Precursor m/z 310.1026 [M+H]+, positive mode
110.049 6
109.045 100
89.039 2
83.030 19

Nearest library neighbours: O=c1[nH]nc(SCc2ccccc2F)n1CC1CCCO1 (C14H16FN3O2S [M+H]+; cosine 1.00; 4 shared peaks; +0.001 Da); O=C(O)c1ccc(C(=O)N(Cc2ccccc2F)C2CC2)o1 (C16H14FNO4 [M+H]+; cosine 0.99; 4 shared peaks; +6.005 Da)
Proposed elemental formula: C14H16FN3O2S
Write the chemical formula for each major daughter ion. 109.045 C7H6F+
Is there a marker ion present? 109.045 = fluorobenzyl
Best-matching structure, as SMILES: O=c1[nH]nc(SCc2ccc(F)cc2)n1CC1CCCO1
Instrument: Bruker timsTOF Pro 2
Collision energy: 60 eV
Collision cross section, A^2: 163.8
